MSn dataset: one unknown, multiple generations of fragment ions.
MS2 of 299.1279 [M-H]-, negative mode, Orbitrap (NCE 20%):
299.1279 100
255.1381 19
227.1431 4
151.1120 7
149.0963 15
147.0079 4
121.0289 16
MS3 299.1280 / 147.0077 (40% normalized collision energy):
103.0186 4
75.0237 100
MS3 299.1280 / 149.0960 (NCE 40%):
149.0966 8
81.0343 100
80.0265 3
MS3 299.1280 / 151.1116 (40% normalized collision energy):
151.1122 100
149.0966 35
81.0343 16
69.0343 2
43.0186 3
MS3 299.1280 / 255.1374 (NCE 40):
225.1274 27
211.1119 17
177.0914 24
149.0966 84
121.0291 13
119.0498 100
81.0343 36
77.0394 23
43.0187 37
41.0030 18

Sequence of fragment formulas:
C18H19O4-, minus C10H16O gives C8H3O3-
C18H19O4-, minus C8H4O3 gives C10H15O-
C18H19O4-, minus CO2 gives C17H19O2-
{"formula": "C18H20O4", "smiles": "O=C(O)c1ccccc1C(=O)OC1CC2CC1C1CCCC21"}
